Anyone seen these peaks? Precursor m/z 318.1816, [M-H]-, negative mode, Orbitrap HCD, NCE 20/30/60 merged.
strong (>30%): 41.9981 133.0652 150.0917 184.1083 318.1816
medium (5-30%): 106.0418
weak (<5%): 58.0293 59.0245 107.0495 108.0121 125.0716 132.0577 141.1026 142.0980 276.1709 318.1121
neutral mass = 319.1896
precursor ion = C17H24N3O3-
fragments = 184.1083 C8H14N3O2-; 150.0917 C9H12NO-; 133.0652 C9H9O-; 58.0293 C2H4NO-; 41.9981 CNO-
formula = C17H25N3O3
rdbe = 7
groups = amide; phenol; urea; benzene ring; piperidine
smiles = CC(=O)N1CCC(NC(=O)NC(C)Cc2ccc(O)cc2)CC1
